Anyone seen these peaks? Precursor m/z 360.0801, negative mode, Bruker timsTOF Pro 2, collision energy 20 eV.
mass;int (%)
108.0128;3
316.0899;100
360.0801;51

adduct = [M-H]-
neutral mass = 361.0863
candidate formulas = C14H26Cl2FNS2 (+1.7 ppm), C14H20ClN3O4S (+3.0 ppm), C11H17FN7O2PS (-3.4 ppm), C17H17Cl2N5 (+3.5 ppm); 114 CHNOPSFCl formulas within 10 ppm
formula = C14H20ClN3O4S
fragments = 316.0899 C13H19ClN3O2S-
neutral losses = CO2 (carbon dioxide) to 316.0899
name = 3-chloro-2-{[4-(dimethylsulfamoyl)piperazin-1-yl]methyl}benzoic acid
smiles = CN(C)S(=O)(=O)N1CCN(Cc2c(Cl)cccc2C(=O)O)CC1
